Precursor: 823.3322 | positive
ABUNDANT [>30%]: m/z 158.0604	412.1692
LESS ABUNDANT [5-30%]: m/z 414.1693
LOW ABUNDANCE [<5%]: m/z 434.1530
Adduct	[2M+H]+
Neutral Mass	411.1617
Formula	C22H25N3O3S
Groups	amide, sulfonamide, benzene ring, indole
Smiles	Cc1ccc(S(=O)(=O)N2CCCN(C(=O)c3cn(C)c4ccccc34)CC2)cc1
Instrument	Bruker timsTOF Pro 2
Collision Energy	40 eV
Ccs	284.8
